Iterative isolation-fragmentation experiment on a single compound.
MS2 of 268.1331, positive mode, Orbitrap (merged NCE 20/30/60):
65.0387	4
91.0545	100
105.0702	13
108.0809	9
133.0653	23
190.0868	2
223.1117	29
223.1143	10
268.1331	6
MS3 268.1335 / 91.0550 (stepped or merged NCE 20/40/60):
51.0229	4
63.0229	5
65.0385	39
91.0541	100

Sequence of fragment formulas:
C17H18NO2+, minus C10H11NO2 gives C7H7+
Q: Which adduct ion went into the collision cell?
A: [M+H]+
Q: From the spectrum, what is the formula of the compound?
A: C17H17NO2
Q: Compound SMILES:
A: O=C(NCc1ccccc1)C1CCOc2ccccc21
